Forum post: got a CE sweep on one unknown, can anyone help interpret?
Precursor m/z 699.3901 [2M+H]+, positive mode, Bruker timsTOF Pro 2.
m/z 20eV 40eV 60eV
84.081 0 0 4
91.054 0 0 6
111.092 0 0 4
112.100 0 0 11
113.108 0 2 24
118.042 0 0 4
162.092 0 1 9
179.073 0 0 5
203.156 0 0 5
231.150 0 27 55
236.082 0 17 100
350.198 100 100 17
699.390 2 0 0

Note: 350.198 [C20H24N5O+] is the top peak at low CE, replaced by 236.082 [C14H10N3O+] once the energy is high.
fragments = 350.198 C20H24N5O+, 236.082 C14H10N3O+, 231.150 C14H19N2O+, 113.108 C6H13N2+, 112.100 C6H12N2+
formula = C20H23N5O
smiles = c1(C(=O)N2CCN(C)CC2C)ccc(Cn2nnc3ccccc32)cc1
